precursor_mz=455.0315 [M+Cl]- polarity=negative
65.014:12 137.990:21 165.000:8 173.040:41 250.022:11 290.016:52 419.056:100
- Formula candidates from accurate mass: C19H15ClF2N4OS (-0.5 ppm), C13H16F4N2O7S (+1.6 ppm), C17H14F2N6OS2 (-4.2 ppm); 148 CHNOPSFCl formulas within 5 ppm
- Best-fit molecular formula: C19H15ClF2N4OS
- Interpreted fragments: 419.056 C19H14ClF2N4OS-; 290.016 C13H9ClN3OS-
- Losses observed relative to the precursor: ClH (hydrogen chloride) to 419.056
- Connectivity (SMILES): O=C(CSc1cc(NCc2ccc(Cl)cc2)ncn1)Nc1cc(F)ccc1F
- MS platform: Orbitrap ID-X
- Energy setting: stepped or merged NCE 15/20/60
